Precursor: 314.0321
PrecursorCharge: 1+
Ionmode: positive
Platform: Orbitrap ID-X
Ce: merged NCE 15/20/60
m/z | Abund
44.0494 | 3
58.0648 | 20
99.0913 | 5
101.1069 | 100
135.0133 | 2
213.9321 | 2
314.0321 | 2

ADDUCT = [M+H]+
PRECURSOR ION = C12H17BrN3S+
FORMULA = C12H16BrN3S
RDBE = 6
SMILES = CN1CCN(C(=S)Nc2ccc(Br)cc2)CC1
